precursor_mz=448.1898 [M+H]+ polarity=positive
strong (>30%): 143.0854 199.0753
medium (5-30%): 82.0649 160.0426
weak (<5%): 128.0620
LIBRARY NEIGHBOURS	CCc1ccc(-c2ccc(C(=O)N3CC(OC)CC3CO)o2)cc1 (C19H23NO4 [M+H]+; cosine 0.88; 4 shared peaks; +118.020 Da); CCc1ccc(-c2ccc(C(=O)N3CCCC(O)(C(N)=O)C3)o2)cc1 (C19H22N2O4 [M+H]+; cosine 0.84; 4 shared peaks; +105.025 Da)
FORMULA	C22H29N3O5S
PRECURSOR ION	C22H30N3O5S+
GROUPS	amide, sulfonamide, benzene ring, pyrrolidine, furan
SMILES	CCc1ccc(-c2ccc(C(=O)N(CC(=O)NC)CC3CCN(S(C)(=O)=O)C3)o2)cc1
INSTRUMENT	Orbitrap ID-X
COLLISION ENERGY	NCE 60%
